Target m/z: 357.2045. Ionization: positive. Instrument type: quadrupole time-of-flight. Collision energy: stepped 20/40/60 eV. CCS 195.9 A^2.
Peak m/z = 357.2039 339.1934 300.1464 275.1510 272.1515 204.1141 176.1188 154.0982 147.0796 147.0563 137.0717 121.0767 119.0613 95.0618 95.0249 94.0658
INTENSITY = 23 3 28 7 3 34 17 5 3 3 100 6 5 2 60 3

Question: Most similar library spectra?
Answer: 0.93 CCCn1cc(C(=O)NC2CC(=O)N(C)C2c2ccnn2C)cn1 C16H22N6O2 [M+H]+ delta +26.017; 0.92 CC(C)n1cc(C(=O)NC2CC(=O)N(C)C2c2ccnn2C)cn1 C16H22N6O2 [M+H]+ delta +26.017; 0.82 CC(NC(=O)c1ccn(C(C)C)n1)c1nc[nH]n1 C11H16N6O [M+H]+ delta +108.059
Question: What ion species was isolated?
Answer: [M+H]+
Question: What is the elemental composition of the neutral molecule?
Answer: C18H24N6O2
Question: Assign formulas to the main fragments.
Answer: 204.1141 C11H14N3O+, 137.0717 C7H9N2O+, 95.0249 C4H3N2O+
Question: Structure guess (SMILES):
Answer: CCCn1cc(C(=O)NC2CC(=O)N(C3CC3)C2c2ccnn2C)cn1
Question: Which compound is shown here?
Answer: N-[(2R,3R)-1-cyclopropyl-2-(1-methyl-1H-pyrazol-5-yl)-5-oxopyrrolidin-3-yl]-1-propyl-1H-pyrazole-4-carboxamide
